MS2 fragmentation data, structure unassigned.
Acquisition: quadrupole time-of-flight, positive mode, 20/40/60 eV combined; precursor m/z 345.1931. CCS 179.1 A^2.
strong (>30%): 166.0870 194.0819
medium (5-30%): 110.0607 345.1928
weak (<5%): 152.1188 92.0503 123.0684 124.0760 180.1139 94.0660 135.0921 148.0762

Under [M+H]+, neutral M equals 345.1931 - 1.0073 = 344.1858 Da.
For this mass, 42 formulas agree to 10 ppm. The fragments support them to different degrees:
C15H25FN4O4 -0.5 ppm, 100%
C11H24N10OS +0.9 ppm, 100%
C16H29N2O4P -1.9 ppm, 100%
C18H24N4O3 +2.9 ppm, 100%
C13H25ClN8O +5.3 ppm, 100%
Coverage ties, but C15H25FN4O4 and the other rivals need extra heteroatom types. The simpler C18H24N4O3 is right (+2.9 ppm; RDBE 9).
Fragments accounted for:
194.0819 C10H12NO3+, loss of C8H13N3
166.0870 C9H12NO2+, loss of C9H13N3O
152.1188 C8H14N3+, loss of C10H11NO3
110.0607 C6H8NO+, loss of C12H17N3O2
92.0503 C6H6N+, loss of C12H19N3O3
All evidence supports C18H24N4O3 with the connectivity Cc1ccn(CC(C)(O)C(=O)N2CCC(c3ncc[nH]3)CC2)c(=O)c1.
